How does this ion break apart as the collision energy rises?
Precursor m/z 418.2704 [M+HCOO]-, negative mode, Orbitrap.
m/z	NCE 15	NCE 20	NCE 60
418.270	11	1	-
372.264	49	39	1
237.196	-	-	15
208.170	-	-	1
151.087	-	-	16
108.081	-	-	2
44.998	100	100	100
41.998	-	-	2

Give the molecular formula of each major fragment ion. 372.264 C22H34N3O2-, 237.196 C14H25N2O-, 151.087 C8H11N2O-. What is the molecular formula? C22H35N3O2. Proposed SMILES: [nH]1c(C)c(C)c(C)c1C(=O)N1CCC(CC(=O)NC2CCCCCC2)CC1. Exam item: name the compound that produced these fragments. N-cycloheptyl-2-[1-(3,4,5-trimethyl-1H-pyrrole-2-carbonyl)piperidin-4-yl]acetamide.
